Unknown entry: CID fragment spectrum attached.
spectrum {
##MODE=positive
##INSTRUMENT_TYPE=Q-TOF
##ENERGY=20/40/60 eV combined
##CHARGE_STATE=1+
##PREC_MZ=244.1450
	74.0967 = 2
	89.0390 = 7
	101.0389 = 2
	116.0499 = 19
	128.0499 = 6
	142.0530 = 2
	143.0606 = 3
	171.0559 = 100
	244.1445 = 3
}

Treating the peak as [M+H]+ leaves a neutral of 244.1450 - 1.0073 = 243.1377 Da.
Got 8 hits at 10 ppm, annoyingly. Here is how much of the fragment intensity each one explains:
C6H19ClFN7 +1.1 ppm, 73%
C14H17N3O +2.3 ppm, 100%
C11H18FN3O2 -2.4 ppm, 2%
C9H17F4N3 +7.7 ppm, 2%
C7H14FN9 +8.7 ppm, 29%
Scoring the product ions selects C14H17N3O (mass error +2.3 ppm, RDBE 8).
Candidate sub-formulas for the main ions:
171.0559 C10H7N2O+, loss of diethylamine (C4H11N)
128.0499 C9H6N+, loss of C5H12N2O
Structural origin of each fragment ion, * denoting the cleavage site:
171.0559 *C(=O)Nc1cnc2ccccc2c1
128.0499 *c1cnc2ccccc2c1
Output: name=3,3-diethyl-1-(quinolin-3-yl)urea; formula=C14H17N3O; smiles=CCN(CC)C(=O)Nc1cnc2ccccc2c1
Be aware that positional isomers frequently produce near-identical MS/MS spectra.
